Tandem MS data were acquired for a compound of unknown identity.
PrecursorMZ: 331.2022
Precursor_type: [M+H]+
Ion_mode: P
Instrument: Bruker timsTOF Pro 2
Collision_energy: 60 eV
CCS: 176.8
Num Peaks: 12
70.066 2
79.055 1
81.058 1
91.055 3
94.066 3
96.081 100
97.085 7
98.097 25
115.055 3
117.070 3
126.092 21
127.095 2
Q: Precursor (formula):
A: C19H27N2O3+
Q: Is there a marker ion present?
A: 70.066 = pyrrolinium (proline/pyrrolidine immonium)
Q: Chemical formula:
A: C19H26N2O3
Q: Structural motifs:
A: amide; tertiary amine; benzene ring; morpholine; pyrrolidine
Q: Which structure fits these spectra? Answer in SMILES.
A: CC1(c2ccccc2)CN(C(=O)C2CN3CCCC3CO2)CCO1
Q: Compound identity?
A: 4-{hexahydro-1H-pyrrolo[2,1-c][1,4]oxazine-3-carbonyl}-2-methyl-2-phenylmorpholine
